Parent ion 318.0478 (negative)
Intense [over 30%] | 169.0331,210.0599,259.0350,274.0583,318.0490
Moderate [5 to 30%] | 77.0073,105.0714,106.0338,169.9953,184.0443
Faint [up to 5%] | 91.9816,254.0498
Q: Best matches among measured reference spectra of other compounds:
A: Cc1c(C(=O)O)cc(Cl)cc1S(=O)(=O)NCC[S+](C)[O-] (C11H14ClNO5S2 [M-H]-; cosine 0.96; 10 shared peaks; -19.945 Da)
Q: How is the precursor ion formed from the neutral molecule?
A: [M-H]-
Q: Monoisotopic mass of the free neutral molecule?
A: 319.0548
Q: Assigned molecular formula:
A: C12H17NO5S2
Q: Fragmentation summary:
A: 274.0583 C11H16NO3S2-, 259.0350 C10H13NO3S2-, 210.0599 C10H12NO2S-, 184.0443 C8H10NO2S-, 169.9953 C3H8NO3S2-, 169.0331 C8H9O2S-, 106.0338 C3H8NOS-, 77.0073 C2H5OS-
Q: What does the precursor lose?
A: CO2 (carbon dioxide) to 274.0583
Q: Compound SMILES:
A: Cc1ccc(S(=O)(=O)NCCS(C)=O)c(C)c1C(=O)O
Q: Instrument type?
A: Bruker timsTOF Pro 2
Q: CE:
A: 20/40/60 eV combined
Q: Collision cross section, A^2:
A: 163.8
